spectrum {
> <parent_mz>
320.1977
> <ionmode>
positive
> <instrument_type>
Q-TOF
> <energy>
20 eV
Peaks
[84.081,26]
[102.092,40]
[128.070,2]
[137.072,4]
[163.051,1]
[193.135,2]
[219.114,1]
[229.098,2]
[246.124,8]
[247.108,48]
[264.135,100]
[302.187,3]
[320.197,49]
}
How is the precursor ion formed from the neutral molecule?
[M+H]+
Formulas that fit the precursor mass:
C14H26FN3O4 (-1.0 ppm), C17H25N3O3 (+2.6 ppm), C14H26F5NO (-9.5 ppm); 17 CHNOPSFCl formulas within 10 ppm
Based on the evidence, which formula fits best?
C17H25N3O3
Annotated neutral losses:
C4H8 (butene) to 264.135
Ring/double-bond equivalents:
7
Predicted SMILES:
CC(C)(C)NC(=O)c1cccc(NC(=O)N2CCCC(O)C2)c1
